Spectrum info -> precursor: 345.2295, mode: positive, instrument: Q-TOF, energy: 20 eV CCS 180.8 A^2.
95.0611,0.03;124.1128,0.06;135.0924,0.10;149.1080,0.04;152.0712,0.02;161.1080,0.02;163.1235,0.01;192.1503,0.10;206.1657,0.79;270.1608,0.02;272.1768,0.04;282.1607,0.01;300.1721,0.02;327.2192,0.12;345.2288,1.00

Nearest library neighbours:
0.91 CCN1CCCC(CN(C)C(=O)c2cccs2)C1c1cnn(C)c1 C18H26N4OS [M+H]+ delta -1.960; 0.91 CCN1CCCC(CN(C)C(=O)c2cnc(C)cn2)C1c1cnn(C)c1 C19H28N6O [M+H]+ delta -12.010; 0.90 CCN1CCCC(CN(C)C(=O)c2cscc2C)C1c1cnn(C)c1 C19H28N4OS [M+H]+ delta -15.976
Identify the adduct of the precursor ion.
[M+H]+
What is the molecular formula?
C19H28N4O2
MS2 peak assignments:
327.2192 C19H27N4O+, 206.1657 C12H20N3+, 192.1503 C11H18N3+
Structure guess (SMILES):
CCN1CCCC(CN(C)C(=O)Cc2ccoc2)C1c1cnn(C)c1
